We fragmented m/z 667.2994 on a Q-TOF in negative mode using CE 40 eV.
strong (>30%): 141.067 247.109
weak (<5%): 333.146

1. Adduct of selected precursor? [2M-H]-
2. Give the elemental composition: C17H22N2O5
3. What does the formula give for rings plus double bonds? 8
4. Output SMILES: O(CCCC(=O)O)c1ccc(CNC(=O)C2CC(=O)N(C)C2)cc1
